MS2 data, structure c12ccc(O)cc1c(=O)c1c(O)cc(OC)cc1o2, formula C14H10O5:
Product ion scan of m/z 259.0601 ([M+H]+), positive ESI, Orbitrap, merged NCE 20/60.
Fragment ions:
259.060, 100
216.042, 41
215.034, 6
199.039, 5
244.037, 5
188.047, 4
198.031, 2
155.049, 2
